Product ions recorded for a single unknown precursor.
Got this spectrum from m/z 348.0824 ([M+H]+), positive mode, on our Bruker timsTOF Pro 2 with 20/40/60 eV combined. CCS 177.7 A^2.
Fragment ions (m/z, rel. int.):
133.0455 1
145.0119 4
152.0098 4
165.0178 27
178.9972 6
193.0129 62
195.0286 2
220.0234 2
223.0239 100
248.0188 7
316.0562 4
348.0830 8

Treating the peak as [M+H]+ leaves a neutral of 348.0824 - 1.0073 = 347.0751 Da.
100 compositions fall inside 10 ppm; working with C16H14FN3O3S (+3.3 ppm; RDBE 11).
Going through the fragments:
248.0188 C12H7FNO2S+, loss of C4H8N2O
223.0239 C11H8FO2S+, loss of C5H7N3O
193.0129 C10H6FOS+, loss of C6H9N3O2
178.9972 C9H4FOS+, loss of C7H11N3O2
165.0178 C9H6FS+, loss of C7H9N3O3
Everything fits methyl 4-fluoro-3-{[2-(1H-pyrazol-1-yl)acetamido]methyl}-1-benzothiophene-2-carboxylate, C16H14FN3O3S, SMILES c12cccc(F)c1c(CNC(=O)Cn1cccn1)c(C(=O)OC)s2.
